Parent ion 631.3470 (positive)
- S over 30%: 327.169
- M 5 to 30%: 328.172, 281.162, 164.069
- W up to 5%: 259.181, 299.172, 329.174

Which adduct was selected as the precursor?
[2M+Na]+
Which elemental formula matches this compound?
C17H24N2O3
Major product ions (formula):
281.162 C16H22N2NaO+, 164.069 C7H11NNaO2+
2D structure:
CC(C)N(C(=O)CN1CCCC1(C)C(=O)O)c1ccccc1
Which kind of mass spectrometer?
Bruker timsTOF Pro 2
Which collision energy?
20/40/60 eV combined
CCS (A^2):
251.8
